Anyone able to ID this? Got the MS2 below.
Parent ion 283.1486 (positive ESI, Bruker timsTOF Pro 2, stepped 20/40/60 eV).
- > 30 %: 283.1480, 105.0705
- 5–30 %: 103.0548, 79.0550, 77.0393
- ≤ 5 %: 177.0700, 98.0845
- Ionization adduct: [M+H]+
- Composition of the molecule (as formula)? C14H22N2O2S
- Structure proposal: Cc1ccccc1CN1CCCN(S(C)(=O)=O)CC1
